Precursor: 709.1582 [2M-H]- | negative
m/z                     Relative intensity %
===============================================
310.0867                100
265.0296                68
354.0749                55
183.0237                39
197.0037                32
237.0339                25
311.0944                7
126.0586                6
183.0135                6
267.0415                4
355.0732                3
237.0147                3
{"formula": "C14H17N3O6S", "fragments": "310.0867 C13H16N3O4S-, 237.0339 C10H9N2O3S-, 197.0037 C7H5N2O3S-", "groups": "carboxylic acid; amide; lactam; sulfonamide; benzene ring", "smiles": "CN(CC(=O)O)C(=O)C1CC(=O)N(c2cccc(S(N)(=O)=O)c2)C1", "instrument": "Bruker timsTOF Pro 2", "collision_energy": "60 eV", "ccs": "238.9"}
